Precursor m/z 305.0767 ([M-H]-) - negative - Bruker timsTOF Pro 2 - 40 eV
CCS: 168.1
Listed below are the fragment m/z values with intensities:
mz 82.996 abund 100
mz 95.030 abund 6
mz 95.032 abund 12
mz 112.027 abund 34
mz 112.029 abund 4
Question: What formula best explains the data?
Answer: C15H15FN2O2S
Question: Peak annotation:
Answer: 112.029 C4H4N2O2-, 95.030 C6H4F-, 82.996 C4H3S-
Question: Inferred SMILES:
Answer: c1ccc(C(=O)NCC(=O)N(C)Cc2ccc(F)cc2)s1
Question: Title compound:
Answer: N-[(4-fluorophenyl)methyl]-N-methyl-2-[(thiophen-2-yl)formamido]acetamide
